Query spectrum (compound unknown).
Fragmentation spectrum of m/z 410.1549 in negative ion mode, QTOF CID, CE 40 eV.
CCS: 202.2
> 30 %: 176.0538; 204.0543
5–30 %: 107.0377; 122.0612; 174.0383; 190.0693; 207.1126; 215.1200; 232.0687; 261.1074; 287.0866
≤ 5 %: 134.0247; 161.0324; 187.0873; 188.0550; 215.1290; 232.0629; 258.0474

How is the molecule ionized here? [M-H]-. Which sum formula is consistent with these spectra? C22H25N3O3S. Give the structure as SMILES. C(C(=O)Nc1cccc(OC)c1)N(CC)C(=O)c1sc2nc(C)cc(C)c2c1C. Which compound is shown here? 2-(N-ethyl-1-{3,4,6-trimethylthieno[2,3-b]pyridin-2-yl}formamido)-N-(3-methoxyphenyl)acetamide.
